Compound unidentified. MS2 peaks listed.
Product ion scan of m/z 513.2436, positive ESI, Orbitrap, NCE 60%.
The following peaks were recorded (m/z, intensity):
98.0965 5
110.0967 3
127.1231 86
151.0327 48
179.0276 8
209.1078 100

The [M+H]+ assignment implies a neutral mass of 513.2436 - 1.0073 = 512.2363 Da.
147 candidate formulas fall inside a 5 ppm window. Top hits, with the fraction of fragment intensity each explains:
C24H35F2N4O4P -0.1 ppm, 100%
C21H34ClFN10S +0.4 ppm, 100%
C25H35ClF2N4O3 -0.5 ppm, 100%
C29H32N6OS +1.0 ppm, 100%
Tie-break: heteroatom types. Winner C29H32N6OS (+1.0 ppm, RDBE 17); runner-up C24H35F2N4O4P needs more element kinds.
Observed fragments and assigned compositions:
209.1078 C14H13N2+, loss of C15H20N4OS
179.0276 C8H7N2OS+, loss of C21H26N4
151.0327 C7H7N2S+, loss of C22H26N4O
127.1231 C7H15N2+, loss of C22H18N4OS
98.0965 C6H12N+, loss of C23H21N5OS
Assign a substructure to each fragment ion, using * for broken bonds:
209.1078 *C1CCc2cc(-c3cc(C)ncn3)ccc21
179.0276 *C(=O)Cc1cn2cc(C)sc2n1
151.0327 *Cc1cn2cc(C)sc2n1
127.1231 *N1CCC2(CC1)CN(*)C2
Pretty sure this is Cc1cc(-c2ccc3c(c2)CCC3N2CC3(CCN(C(=O)Cc4cn5cc(C)sc5n4)CC3)C2)ncn1 - formula checks out as C29H32N6OS.
